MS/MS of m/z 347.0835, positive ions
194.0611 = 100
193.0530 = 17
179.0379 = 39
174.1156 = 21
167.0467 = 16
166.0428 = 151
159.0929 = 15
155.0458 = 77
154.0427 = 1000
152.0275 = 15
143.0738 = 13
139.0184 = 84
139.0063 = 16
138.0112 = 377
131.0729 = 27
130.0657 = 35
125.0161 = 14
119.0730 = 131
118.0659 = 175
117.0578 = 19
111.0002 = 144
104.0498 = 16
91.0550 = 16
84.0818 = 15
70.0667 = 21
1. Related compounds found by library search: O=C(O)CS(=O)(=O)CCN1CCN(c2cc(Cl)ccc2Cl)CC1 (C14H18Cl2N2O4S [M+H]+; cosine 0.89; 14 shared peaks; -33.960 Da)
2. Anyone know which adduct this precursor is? [M+H]+
3. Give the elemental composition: C14H19ClN2O4S
4. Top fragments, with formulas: 154.0427 C8H9ClN+; 138.0112 C7H5ClN+; 118.0659 C8H8N+
5. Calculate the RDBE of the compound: 6
6. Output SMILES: O=C(O)CS(=O)(=O)CCN1CCN(c2ccc(Cl)cc2)CC1
7. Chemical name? 2-{2-[4-(4-chlorophenyl)piperazin-1-yl]ethanesulfonyl}acetic acid
8. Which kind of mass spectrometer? Bruker timsTOF Pro 2
9. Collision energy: 60 eV
10. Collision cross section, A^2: 181.0
